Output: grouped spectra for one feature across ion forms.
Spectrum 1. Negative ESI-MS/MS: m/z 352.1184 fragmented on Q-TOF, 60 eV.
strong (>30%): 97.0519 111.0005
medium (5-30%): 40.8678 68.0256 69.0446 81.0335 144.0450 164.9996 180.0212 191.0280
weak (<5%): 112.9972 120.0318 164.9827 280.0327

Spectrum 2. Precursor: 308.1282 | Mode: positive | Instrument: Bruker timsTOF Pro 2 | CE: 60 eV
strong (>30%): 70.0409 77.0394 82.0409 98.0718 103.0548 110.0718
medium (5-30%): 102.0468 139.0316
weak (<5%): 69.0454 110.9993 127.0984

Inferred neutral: 307.1202 from 352.1184 as [M+HCOO]-; 307.1209 from 308.1282 as [M+H]+
Question: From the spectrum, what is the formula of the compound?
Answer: C14H18ClN5O
Question: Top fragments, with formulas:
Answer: from the [M+H]+ precursor, 110.0718 C5H8N3+, 103.0548 C8H7+, 82.0409 C3H4N3+, 77.0394 C6H5+, 70.0409 C2H4N3+
Question: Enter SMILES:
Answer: CCn1ncnc1CNC(=O)NC(C)c1ccc(Cl)cc1
Question: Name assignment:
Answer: 1-[(1R)-1-(4-chlorophenyl)ethyl]-3-[(1-ethyl-1H-1,2,4-triazol-5-yl)methyl]urea
